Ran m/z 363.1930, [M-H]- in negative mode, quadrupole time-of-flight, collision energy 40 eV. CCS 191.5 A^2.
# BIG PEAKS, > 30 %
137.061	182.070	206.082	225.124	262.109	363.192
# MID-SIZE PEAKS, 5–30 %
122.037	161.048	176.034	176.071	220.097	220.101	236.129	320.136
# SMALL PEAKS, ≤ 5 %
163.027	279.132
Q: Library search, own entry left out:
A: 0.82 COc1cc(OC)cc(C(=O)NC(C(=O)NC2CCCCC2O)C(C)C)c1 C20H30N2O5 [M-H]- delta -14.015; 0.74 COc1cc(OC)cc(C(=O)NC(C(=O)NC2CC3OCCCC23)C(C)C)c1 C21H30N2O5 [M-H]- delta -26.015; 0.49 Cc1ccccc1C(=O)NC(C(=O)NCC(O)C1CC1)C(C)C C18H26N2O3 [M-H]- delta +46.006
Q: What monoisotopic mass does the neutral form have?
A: 364.1998
Q: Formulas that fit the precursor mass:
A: C19H28N2O5 (+1.2 ppm), C19H37ClS2 (-6.2 ppm), C18H31F2O3P (+6.6 ppm); 46 CHNOPSFCl formulas within 10 ppm
Q: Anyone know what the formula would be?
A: C19H28N2O5
Q: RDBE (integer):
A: 7
Q: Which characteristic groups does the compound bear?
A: amide; methoxy; benzene ring
Q: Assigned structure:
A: COc1cc(OC)cc(C(=O)NC(C(=O)NCC2CCCO2)C(C)C)c1
